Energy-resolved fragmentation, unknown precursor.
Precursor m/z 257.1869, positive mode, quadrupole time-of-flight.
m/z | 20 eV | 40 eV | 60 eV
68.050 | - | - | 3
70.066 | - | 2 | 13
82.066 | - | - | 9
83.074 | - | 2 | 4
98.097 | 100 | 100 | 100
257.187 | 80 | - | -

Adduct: [M+H]+
Fragments: 98.097 C6H12N+; 70.066 C4H8N+
Formula: C13H24N2O3
Smiles: CCN(CC(=O)N1CC(OC)CC1CO)C1CC1
